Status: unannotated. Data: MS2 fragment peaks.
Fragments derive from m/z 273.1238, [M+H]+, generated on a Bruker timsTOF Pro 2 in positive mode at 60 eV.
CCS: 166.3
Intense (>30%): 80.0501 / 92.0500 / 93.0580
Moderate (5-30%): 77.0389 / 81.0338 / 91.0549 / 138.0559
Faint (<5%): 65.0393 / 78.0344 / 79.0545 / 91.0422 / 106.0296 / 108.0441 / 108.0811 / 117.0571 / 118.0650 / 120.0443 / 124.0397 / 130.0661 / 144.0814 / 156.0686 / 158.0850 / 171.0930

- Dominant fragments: 138.0559 C7H8NO2+; 124.0397 C6H6NO2+; 93.0580 C6H7N+; 92.0500 C6H6N+; 80.0501 C5H6N+; 77.0389 C6H5+
- Which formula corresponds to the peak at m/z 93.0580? C6H7N+
- Neutral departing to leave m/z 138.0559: C8H9NO
- Proposed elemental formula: C15H16N2O3
- Which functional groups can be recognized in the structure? ester, pyridine
- Give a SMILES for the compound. c1cc(COC(=O)c2cncc(C)c2)nc(OCC)c1
- Which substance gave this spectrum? (6-ethoxypyridin-2-yl)methyl 5-methylpyridine-3-carboxylate
